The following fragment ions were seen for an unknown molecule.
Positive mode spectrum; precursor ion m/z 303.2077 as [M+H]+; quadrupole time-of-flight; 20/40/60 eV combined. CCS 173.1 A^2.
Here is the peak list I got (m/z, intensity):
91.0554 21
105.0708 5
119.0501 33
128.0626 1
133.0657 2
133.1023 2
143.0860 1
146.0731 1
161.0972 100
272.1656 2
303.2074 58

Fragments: 161.0972 C11H13O+, 119.0501 C8H7O+, 105.0708 C8H9+, 91.0554 C7H7+
Formula: C18H26N2O2
Groups: amide, tertiary amine, benzene ring, piperidine
Smiles: CNC(=O)C1CCN(Cc2cccc3c2OC(C)(C)C3)CC1
